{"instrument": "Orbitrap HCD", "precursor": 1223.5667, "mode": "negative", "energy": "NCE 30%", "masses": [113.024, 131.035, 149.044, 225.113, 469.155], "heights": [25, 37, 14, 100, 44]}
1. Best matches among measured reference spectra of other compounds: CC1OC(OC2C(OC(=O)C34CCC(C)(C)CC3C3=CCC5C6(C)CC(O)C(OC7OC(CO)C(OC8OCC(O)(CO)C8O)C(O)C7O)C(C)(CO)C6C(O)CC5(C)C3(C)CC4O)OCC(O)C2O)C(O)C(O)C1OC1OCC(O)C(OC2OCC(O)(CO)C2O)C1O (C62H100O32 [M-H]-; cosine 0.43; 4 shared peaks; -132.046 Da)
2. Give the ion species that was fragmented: [M-H]-
3. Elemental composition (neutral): C57H92O28
4. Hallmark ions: 113.024 = hexuronic-acid or hexose ring fragment
5. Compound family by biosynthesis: Terpenoids > Triterpenoids > Oleanane triterpenoids
6. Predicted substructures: ester, alcohol, glycoside
7. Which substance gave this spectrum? Butyroside B
8. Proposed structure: CC1OC(OC2C(OC(=O)C34CCC(C)(C)CC3C3=CCC5C6(C)CC(O)C(OC7OC(CO)C(O)C(O)C7O)C(C)(CO)C6C(O)CC5(C)C3(C)CC4O)OCC(O)C2O)C(O)C(O)C1OC1OCC(O)C(OC2OCC(O)(CO)C2O)C1O
